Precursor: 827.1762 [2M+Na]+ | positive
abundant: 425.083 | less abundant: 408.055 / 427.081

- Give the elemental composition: C17H18N6O2S2
- Calculated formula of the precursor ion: C34H36N12NaO4S4+
- Double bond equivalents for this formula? 12
- Which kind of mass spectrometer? Bruker timsTOF Pro 2
- Energy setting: stepped 20/40/60 eV
- CCS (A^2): 268.1
